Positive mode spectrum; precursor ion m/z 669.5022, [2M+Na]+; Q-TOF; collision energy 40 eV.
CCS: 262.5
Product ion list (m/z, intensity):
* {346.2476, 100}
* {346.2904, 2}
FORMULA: C18H33N3O2
FRAGMENTS: 346.2476 C18H33N3NaO2+
